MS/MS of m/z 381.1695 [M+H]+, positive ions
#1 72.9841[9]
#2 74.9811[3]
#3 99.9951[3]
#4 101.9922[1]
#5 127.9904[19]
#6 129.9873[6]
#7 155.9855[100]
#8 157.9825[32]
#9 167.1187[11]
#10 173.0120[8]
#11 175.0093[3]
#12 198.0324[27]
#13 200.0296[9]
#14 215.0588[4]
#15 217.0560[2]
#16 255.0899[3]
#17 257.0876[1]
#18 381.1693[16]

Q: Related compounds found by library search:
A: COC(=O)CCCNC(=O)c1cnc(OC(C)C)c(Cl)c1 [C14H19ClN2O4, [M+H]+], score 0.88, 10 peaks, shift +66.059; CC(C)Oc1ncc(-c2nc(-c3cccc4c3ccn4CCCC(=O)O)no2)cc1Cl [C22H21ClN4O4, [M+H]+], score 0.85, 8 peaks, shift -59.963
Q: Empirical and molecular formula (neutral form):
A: C18H25ClN4O3
Q: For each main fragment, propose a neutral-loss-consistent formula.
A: 255.0899 C12H16ClN2O2+; 215.0588 C9H12ClN2O2+; 198.0324 C9H9ClNO2+; 173.0120 C6H6ClN2O2+; 167.1187 C9H15N2O+; 155.9855 C6H3ClNO2+; 127.9904 C5H3ClNO+; 99.9951 C4H3ClN+
Q: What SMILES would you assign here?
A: CC(C)Oc1ncc(C(=O)NC(C)(C)c2noc(C(C)(C)C)n2)cc1Cl
Q: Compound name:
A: N-[2-(5-tert-butyl-1,2,4-oxadiazol-3-yl)propan-2-yl]-5-chloro-6-(propan-2-yloxy)pyridine-3-carboxamide
Q: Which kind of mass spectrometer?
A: Bruker timsTOF Pro 2
Q: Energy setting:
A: stepped 20/40/60 eV
Q: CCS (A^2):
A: 200.8
